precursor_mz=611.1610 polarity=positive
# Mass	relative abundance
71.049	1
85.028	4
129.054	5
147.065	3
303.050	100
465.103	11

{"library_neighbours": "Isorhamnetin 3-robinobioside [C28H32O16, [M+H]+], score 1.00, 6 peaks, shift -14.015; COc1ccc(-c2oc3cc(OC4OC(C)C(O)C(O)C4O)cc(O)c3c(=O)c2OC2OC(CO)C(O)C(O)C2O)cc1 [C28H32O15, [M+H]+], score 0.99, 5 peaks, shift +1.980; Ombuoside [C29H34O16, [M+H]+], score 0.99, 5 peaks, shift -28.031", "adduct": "[M+H]+", "formula": "C27H30O16", "rdbe": "13", "class": "Flavonoids / Flavonoid glycosides", "smiles": "CC1OC(OCC2OC(Oc3c(-c4ccc(O)c(O)c4)oc4cc(O)cc(O)c4c3=O)C(O)C(O)C2O)C(O)C(O)C1O", "reported_from": "Hypericum perforatum, Styphnolobium japonicum, among others", "instrument": "Orbitrap ID-X", "collision_energy": "NCE 15%"}
